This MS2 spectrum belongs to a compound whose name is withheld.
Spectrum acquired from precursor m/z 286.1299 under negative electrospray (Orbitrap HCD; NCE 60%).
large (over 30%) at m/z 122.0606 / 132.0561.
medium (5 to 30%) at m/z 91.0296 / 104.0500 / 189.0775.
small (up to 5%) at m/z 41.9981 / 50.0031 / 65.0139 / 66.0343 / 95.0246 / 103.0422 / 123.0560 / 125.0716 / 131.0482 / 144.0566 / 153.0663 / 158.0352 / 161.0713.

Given [M-H]-, one obtains M = 286.1299 + 1.0073 = 287.1372 Da.
Filtering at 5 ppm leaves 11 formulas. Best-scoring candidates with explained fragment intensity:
C9H18ClN9 -0.7 ppm, 66%
C13H21NO6 +1.0 ppm, 33%
C14H25NOS2 -2.0 ppm, 33%
C14H17N5O2 -3.7 ppm, 99%
C12H16F3N5 +4.9 ppm, 62%
C9H18ClN9 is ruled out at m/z 125.0716, a fragment that C14H17N5O2 explains as C6H9N2O-.
The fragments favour C14H17N5O2 (-3.7 ppm; RDBE 9).
Product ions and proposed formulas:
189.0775 C9H9N4O-, loss of C5H7NO
132.0561 C7H6N3-, loss of C7H10N2O2
125.0716 C6H9N2O-, loss of C8H7N3O
122.0606 C7H8NO-, loss of C7H8N4O
For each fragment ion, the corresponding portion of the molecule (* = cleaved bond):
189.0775 *NCC(=O)Nc1ccc2cn[nH]c2c1
132.0561 *Nc1ccc2cn[nH]c2c1
125.0716 *CNC(=O)C1CCCN1
Solution: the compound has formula C14H17N5O2 and SMILES O=C(CNC(=O)C1CCCN1)Nc1ccc2cn[nH]c2c1.
